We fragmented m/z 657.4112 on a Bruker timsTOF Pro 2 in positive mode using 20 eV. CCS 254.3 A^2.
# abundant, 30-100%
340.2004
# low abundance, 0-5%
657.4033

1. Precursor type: [2M+Na]+
2. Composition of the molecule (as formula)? C18H27N3O2
